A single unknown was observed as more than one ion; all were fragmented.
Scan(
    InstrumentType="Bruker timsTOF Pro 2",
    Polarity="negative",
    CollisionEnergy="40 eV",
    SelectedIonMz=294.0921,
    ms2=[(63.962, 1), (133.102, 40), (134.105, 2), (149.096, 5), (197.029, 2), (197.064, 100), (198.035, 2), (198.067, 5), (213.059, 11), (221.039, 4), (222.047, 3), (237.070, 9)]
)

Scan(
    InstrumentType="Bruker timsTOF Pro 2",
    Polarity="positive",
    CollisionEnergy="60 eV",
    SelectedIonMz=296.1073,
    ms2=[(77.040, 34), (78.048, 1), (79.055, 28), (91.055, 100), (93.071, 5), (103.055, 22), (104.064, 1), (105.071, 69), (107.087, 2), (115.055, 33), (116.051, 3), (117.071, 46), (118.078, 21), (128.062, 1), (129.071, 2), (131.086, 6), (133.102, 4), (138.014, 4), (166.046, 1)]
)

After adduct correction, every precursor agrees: 295.0994 from 294.0921 as [M-H]-, 295.1000 from 296.1073 as [M+H]+.
FORMULA	C13H17N3O3S
FRAGMENTS	from the [M-H]- precursor, 197.064 C10H13O2S-; 133.102 C10H13-
SMILES	Cc1nonc1NS(=O)(=O)c1ccc(C(C)(C)C)cc1
NAME	4-tert-butyl-N-(4-methyl-1,2,5-oxadiazol-3-yl)benzene-1-sulfonamide
